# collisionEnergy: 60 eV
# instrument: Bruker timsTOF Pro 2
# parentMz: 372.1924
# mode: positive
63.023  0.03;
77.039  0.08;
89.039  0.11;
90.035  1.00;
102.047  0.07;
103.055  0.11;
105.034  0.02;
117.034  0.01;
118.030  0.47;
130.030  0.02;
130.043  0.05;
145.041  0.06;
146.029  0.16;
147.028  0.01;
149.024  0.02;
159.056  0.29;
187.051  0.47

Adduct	[M+H]+
Formula	C20H25N3O4
Groups	ester; amide; benzene ring; piperidine
Smiles	Cc1nnc(-c2ccc(C(=O)N3CCCC(CCC(=O)OCC)C3)cc2)o1
